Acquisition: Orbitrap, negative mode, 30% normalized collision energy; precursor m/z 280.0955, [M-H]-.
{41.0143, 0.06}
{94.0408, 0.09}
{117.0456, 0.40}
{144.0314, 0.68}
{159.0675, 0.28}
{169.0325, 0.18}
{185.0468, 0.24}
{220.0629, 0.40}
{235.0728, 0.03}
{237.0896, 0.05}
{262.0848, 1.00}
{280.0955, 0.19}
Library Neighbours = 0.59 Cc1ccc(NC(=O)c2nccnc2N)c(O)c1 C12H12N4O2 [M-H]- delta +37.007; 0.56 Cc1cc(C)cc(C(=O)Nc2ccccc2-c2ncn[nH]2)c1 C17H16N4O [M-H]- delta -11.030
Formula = C13H11N7O
Fragments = 262.0848 C13H8N7-, 237.0896 C12H9N6-, 185.0468 C9H5N4O-, 159.0675 C8H7N4-, 94.0408 C4H4N3-
Smiles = Nc1nccnc1C(=O)Nc1ccccc1-c1ncn[nH]1
